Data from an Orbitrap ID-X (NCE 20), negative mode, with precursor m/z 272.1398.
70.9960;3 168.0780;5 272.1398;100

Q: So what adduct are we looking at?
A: [M-H]-
Q: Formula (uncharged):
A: C15H19N3O2
Q: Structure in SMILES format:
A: CC(Nc1cc(=O)n(C(C)C)c(=O)[nH]1)c1ccccc1
Q: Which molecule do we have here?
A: Mavacamten
